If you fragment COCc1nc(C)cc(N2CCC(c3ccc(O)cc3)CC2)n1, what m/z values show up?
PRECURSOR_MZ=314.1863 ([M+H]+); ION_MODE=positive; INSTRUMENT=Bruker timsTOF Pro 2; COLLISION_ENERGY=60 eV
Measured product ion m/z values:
# moderate (5-30%)
162.103 161.095 148.087 146.069 145.065 135.080 133.065 121.076 119.061 119.049 107.049 106.052 105.070 94.065 93.045 81.045 77.038 66.034
# major (30-100%)
107.061 80.050
